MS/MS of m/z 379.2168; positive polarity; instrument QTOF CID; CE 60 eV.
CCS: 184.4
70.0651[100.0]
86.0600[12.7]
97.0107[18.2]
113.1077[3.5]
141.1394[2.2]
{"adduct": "[M+H]+", "formula": "C19H30N4O2S", "fragments": "113.1077 C6H13N2+, 97.0107 C5H5S+, 86.0600 C4H8NO+, 70.0651 C4H8N+", "smiles": "CN1CCN(CCCNC(=O)C2CCCN2C(=O)Cc2cccs2)CC1"}
